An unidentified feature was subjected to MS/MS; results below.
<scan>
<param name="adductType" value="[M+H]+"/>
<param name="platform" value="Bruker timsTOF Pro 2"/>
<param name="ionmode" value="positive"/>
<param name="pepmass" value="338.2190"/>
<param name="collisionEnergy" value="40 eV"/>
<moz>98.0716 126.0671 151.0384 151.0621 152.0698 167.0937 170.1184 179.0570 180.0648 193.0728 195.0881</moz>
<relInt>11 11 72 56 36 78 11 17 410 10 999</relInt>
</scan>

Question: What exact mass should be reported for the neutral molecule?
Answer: 337.2114
Question: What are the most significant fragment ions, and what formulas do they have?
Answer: 195.0881 C8H11N4O2+, 167.0937 C7H11N4O+, 152.0698 C8H10NO2+, 151.0621 C6H7N4O+
Question: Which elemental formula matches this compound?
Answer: C16H27N5O3
Question: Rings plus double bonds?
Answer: 6
Question: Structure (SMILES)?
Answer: C(=O)(Nc1c(OC)ncnc1N(C)C)N1CCOC(C(C)(C)C)C1
